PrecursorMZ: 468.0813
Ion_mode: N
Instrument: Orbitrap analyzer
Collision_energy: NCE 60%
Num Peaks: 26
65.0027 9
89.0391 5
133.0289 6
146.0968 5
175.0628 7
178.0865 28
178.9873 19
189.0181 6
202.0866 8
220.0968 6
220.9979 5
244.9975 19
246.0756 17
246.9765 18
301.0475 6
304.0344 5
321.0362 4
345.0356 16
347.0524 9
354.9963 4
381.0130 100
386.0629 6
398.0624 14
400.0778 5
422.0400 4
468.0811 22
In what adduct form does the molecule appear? [M-H]-
Fragment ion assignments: 202.0866 C12H12NO2-; 189.0181 C10H5O4-; 178.9873 C7H3ClF3-
The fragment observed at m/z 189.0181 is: C10H5O4-
How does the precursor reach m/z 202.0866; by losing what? C10H6ClF3O3
Empirical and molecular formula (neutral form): C22H19ClF3NO5
Chemical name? Voruciclib
Structure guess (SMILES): CN1CCC(c2c(O)cc(O)c3c(=O)cc(-c4ccc(C(F)(F)F)cc4Cl)oc23)C1CO
